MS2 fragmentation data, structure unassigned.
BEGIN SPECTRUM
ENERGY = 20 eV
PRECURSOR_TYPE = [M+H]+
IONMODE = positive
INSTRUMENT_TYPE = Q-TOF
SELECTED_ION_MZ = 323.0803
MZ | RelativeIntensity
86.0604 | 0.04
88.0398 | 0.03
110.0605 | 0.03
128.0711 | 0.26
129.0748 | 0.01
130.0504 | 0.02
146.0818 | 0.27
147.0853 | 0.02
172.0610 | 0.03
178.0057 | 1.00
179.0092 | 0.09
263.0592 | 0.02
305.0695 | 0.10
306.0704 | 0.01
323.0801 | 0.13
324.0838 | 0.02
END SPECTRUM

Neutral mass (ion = [M+H]+): 323.0803 - 1.0073 = 322.0730 Da.
Formula: C15H15ClN2O4, +3.1 ppm, RDBE 9 (one of 86 candidates at 10 ppm).
Diagnostic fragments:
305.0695 C15H14ClN2O3+, loss of water (H2O)
178.0057 C9H5ClNO+, loss of C6H11NO3
146.0818 C6H12NO3+, loss of C9H4ClNO
128.0711 C6H10NO2+, loss of C9H6ClNO2
88.0398 C3H6NO2+, loss of C12H10ClNO2
86.0604 C4H8NO+, loss of C11H8ClNO3
Pieces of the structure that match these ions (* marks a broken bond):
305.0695 *C(=O)CC1CN(C(=O)c2cc3cc(Cl)ccc3[nH]2)CCO1
178.0057 *C(=O)c1cc2cc(Cl)ccc2[nH]1
146.0818 *N1CCOC(CC(=O)O)C1
86.0604 *C1CN(*)CCO1
On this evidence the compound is 2-[4-(5-chloro-1H-indole-2-carbonyl)morpholin-2-yl]acetic acid (C15H15ClN2O4), SMILES O=C(O)CC1CN(C(=O)c2cc3cc(Cl)ccc3[nH]2)CCO1.
